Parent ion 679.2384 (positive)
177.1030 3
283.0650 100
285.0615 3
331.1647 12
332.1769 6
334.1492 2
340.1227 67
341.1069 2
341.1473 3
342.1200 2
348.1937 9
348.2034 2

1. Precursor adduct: [2M+H]+
2. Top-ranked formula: C17H17N5OS
3. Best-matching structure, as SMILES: O=C(NC1CC1)c1ccc(NCc2nc(-c3cccs3)n[nH]2)cc1
4. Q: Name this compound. N-cyclopropyl-4-({[3-(thiophen-2-yl)-1H-1,2,4-triazol-5-yl]methyl}amino)benzamide
5. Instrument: Bruker timsTOF Pro 2
6. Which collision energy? 20/40/60 eV combined
7. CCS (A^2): 246.8
